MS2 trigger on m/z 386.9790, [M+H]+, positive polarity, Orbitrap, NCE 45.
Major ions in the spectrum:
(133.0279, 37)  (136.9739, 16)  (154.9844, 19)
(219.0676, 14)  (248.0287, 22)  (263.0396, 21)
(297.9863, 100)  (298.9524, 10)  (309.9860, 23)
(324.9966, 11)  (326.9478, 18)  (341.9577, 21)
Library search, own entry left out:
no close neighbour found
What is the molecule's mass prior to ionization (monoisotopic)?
385.9725
So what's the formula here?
C17H11BrN2O2S
Fragmentation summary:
341.9577 C16H9BrNOS+, 263.0396 C16H9NOS+, 133.0279 C8H5O2+
Give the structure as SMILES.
O=C1OC(Nc2nc(-c3cccc(Br)c3)cs2)c2ccccc21
